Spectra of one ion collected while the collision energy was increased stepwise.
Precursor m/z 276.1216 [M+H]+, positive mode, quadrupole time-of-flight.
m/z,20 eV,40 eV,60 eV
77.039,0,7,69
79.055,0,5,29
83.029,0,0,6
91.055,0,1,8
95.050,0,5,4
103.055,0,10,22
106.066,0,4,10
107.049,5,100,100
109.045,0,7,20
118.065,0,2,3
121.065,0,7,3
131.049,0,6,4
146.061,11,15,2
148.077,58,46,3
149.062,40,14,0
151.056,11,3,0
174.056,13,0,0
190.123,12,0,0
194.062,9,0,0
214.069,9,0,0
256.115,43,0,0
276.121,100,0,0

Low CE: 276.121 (C13H17F3NO2+) most intense. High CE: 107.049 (C7H7O+) most intense.
Fragments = 256.115 C13H16F2NO2+, 107.049 C7H7O+, 103.055 C8H7+, 79.055 C6H7+, 77.039 C6H5+
Formula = C13H16F3NO2
Smiles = CC(C)NC(=O)CCc1ccccc1OC(F)(F)F
